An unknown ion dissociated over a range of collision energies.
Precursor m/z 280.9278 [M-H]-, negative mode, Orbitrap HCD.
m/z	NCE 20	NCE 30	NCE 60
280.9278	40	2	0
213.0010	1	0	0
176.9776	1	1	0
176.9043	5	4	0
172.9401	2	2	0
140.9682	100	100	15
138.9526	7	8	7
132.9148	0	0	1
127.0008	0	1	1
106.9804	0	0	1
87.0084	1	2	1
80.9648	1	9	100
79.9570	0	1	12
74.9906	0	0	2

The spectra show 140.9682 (C2H5O3S2-) as the strongest signal at low energy, with 80.9648 (HO3S-) taking its place at high energy.
{"fragments": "140.9682 C2H5O3S2-; 80.9648 HO3S-; 79.9570 O3S-", "formula": "C4H10O6S4", "class": "Organic sulfonic acids and derivatives / Organosulfonic acids and derivatives", "smiles": "O=S(=O)(O)CCSSCCS(=O)(=O)O"}
